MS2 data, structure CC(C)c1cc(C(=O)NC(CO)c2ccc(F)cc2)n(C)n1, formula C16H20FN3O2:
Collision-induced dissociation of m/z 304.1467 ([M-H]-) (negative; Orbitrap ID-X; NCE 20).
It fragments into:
120.0253; 5.5% / 123.0925; 5.3% / 274.1362; 100.0% / 304.1468; 34.3%
